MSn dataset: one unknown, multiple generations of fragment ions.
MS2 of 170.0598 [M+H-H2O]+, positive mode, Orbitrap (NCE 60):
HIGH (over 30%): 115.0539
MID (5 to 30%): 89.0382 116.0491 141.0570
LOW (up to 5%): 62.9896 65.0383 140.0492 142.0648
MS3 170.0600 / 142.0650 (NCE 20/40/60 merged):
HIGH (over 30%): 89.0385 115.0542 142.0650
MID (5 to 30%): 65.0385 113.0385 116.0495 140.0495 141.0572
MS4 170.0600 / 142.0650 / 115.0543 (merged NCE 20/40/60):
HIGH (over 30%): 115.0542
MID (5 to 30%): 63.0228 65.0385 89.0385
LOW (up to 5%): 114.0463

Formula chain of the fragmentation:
C11H8NO+, minus CO gives C10H8N+, minus CHN gives C9H7+
{"formula": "C11H9NO2", "smiles": "Cc1ccc2cccc(C(=O)O)c2n1", "name": "2-methylquinoline-8-carboxylic Acid"}
